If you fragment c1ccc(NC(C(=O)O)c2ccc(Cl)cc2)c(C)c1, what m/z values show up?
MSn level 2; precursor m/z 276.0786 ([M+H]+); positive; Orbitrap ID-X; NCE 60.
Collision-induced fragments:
95.049 29
106.065 41 C7H8N+
107.073 100 C7H9N+
108.080 16 C7H10N+
113.015 34 C6H6Cl+
141.010 24 C7H6ClO+
180.081 26 C13H10N+
195.104 13 C14H13N+
